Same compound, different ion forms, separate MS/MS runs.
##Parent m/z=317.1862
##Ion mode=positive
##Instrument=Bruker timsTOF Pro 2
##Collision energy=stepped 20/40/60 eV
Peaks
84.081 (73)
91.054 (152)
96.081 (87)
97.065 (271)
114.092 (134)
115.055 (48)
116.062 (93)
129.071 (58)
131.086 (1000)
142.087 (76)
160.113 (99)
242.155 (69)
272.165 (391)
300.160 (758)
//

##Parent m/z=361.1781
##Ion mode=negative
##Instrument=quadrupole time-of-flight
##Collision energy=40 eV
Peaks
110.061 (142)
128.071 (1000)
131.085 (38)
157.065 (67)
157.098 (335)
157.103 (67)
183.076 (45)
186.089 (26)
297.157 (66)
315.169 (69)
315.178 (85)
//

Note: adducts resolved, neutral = 316.1789 from 317.1862 as [M+H]+; 316.1799 from 361.1781 as [M+HCOO]-.
FORMULA	C18H24N2O3
FRAGMENTS	from the [M+HCOO]- precursor, 315.169 C18H23N2O3-, 157.098 C7H13N2O2-, 157.065 C11H9O-, 128.071 C6H10NO2-, 110.061 C6H8NO-
NAME	4-{[2-(2,3-dihydro-1H-inden-5-yl)acetamido]methyl}oxane-4-carboxamide
SMILES	NC(=O)C1(CNC(=O)Cc2ccc3c(c2)CCC3)CCOCC1
